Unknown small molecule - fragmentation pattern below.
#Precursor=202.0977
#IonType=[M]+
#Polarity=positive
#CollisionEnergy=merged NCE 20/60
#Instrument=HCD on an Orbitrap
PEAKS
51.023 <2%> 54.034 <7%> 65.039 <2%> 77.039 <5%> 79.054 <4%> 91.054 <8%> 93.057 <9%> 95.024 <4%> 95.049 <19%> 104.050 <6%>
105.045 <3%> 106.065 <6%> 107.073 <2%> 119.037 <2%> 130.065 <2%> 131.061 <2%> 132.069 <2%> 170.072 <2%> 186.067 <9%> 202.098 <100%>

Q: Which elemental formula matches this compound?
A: C11H12N3O+
Q: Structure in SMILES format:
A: COc1cc(N)cn[n+]1-c1ccccc1
Q: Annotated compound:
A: amezinium
